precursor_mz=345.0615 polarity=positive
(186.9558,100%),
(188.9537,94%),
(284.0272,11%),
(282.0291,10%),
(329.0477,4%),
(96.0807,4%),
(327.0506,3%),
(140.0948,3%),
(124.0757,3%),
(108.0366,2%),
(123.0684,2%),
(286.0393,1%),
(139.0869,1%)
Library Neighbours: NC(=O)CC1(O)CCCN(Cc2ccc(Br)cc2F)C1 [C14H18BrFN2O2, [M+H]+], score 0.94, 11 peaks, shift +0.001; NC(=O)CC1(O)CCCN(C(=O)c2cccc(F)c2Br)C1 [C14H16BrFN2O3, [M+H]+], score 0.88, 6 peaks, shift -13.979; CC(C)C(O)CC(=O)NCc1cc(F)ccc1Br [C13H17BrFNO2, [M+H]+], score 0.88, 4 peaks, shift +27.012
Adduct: [M+H]+
Neutral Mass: 344.0536
Formula: C14H18BrFN2O2
Precursor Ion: C14H19BrFN2O2+
Fragments: 327.0506 C14H17BrFN2O+, 282.0291 C13H14BrFN+, 186.9558 C7H5BrF+, 140.0948 C7H12N2O+, 96.0807 C6H10N+
Groups: amide, alcohol, tertiary amine, benzene ring, piperidine, aryl fluoride, aryl bromide
Name: 2-{1-[(2-bromo-4-fluorophenyl)methyl]-3-hydroxypiperidin-3-yl}acetamide
Smiles: NC(=O)CC1(O)CCCN(Cc2ccc(F)cc2Br)C1
Instrument: Bruker timsTOF Pro 2
Collision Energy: 40 eV
Ccs: 163.2
